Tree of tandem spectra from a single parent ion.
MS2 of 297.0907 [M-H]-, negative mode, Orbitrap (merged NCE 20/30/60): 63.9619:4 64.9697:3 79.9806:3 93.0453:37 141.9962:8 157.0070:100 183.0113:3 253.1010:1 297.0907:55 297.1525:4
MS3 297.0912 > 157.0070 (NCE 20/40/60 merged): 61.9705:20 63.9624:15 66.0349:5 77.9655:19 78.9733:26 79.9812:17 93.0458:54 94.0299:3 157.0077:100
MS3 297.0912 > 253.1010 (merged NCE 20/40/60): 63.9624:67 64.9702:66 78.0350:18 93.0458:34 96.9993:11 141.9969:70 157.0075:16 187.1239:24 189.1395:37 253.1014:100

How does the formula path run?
C13H17N2O4S- -(C8H12O2)-> C5H5N2O2S-
C13H17N2O4S- -(CO2)-> C12H17N2O2S-
formula	C13H18N2O4S
smiles	O=C(O)C1CCC(CNS(=O)(=O)c2cccnc2)CC1
